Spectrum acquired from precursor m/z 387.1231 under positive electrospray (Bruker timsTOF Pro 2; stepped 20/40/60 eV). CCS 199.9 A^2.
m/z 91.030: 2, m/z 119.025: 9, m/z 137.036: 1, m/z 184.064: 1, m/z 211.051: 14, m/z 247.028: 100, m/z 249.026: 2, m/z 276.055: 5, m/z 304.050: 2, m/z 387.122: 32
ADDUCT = [M+H]+
NEUTRAL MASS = 386.1146
FORMULA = C19H19ClN4O3
SMILES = O=C1CN(C(=O)Nc2ccnc(Oc3ccccc3Cl)c2)CN1CC1CC1
